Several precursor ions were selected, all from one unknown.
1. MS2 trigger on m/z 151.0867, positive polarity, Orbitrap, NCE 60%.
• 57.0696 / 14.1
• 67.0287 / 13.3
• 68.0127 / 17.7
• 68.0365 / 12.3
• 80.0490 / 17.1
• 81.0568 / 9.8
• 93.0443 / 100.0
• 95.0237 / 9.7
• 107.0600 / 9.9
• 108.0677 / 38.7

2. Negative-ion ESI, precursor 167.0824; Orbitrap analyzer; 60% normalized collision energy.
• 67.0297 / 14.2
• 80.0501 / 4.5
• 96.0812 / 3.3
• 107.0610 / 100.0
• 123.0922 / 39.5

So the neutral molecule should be 168.0900 from 151.0867 as [M+H-H2O]+; 168.0897 from 167.0824 as [M-H]-.
Q: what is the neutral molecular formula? C8H12N2O2
Which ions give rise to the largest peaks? from the [M-H]- precursor, 123.0922 C7H11N2-; 107.0610 C6H7N2-; 67.0297 C3H3N2-
Canonical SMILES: CC(C)(C)c1[nH]cnc1C(=O)O
